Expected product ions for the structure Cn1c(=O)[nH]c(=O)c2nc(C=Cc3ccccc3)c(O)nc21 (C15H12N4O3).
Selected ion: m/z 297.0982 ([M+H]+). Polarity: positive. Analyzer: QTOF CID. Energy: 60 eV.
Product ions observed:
strong (>30%): 130.0654 115.0544 140.0496 103.0545 [C8H7+] 210.0669
medium (5-30%): 142.0654 128.0498 155.0604 169.0766 182.0720 170.0603 91.0542 [C7H7+] 168.0681 77.0389 [C6H5+]
weak (<5%): 127.0549 183.0551
